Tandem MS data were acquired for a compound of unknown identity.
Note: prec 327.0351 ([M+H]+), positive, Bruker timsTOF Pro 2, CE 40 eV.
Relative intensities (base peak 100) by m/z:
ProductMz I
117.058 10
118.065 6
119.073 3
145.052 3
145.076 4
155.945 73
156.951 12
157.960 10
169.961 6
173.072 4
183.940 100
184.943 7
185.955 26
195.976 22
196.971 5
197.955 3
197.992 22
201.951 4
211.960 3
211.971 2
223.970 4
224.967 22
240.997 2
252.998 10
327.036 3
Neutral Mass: 326.0266
Precursor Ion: C13H16BrN2O3+
Fragments: 252.998 C10H10BrN2O+, 224.967 C8H6BrN2O+, 185.955 C6H5BrNO+, 183.940 C6H3BrNO+, 155.945 C5H3BrN+
Neutral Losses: C3H6O2 (C3H6O2 (methyl acetate or propionic acid)) to 252.998
Formula: C13H15BrN2O3
Rdbe: 7
Groups: carboxylic acid, amide, pyridine, aryl bromide
Smiles: CC(CN(C(=O)c1cncc(Br)c1)C1CC1)C(=O)O
